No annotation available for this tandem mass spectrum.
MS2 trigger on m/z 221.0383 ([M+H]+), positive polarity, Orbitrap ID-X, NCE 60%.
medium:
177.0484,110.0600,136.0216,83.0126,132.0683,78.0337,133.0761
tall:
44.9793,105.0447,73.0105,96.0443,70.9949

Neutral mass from [M+H]+: 221.0383 - 1.0073 = 220.0310 Da.
Of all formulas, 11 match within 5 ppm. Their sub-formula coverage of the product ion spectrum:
C10H8N2O2S +1.7 ppm, 100%
C5H11F3N2S2 -2.5 ppm, 36%
C7H9FN2O3S -3.5 ppm, 89%
C7H12ClF3S +4.5 ppm, 36%
C5H3F3N6O -4.6 ppm, 18%
Going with C10H8N2O2S here - most fragments fit it, +1.7 ppm off, RDBE 8.
Interpretation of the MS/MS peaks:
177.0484 C9H9N2S+, loss of carbon dioxide (CO2)
78.0337 C5H4N+, loss of C5H5NO2S
Bond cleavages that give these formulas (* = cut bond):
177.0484 *c1sc(-c2ccccn2)nc1C
78.0337 *c1ccccn1
We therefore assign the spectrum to Cc1nc(-c2ccccn2)sc1C(=O)O, a compound of formula C10H8N2O2S.
